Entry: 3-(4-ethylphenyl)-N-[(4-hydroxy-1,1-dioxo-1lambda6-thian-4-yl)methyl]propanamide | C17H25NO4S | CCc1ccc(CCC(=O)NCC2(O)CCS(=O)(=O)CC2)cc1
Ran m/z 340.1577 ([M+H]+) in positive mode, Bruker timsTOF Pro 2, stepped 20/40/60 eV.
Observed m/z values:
{119.086, 100} [C9H11+]
{162.059, 48} [C6H12NO2S+]
{322.148, 43} [C17H24NO3S+]
{133.102, 37} [C10H13+]
{161.097, 31} [C11H13O+]
{91.055, 22} [C7H7+]
{105.070, 18} [C8H9+]
{340.157, 12} [C17H26NO4S+]
{180.070, 9} [C6H14NO3S+]
{117.070, 8} [C9H9+]
{79.054, 7} [C6H7+]
{84.081, 6} [C5H10N+]
{259.092, 6}
{104.062, 5} [C8H8+]
{103.055, 5} [C8H7+]
{81.070, 4} [C6H9+]
CCS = 177.7
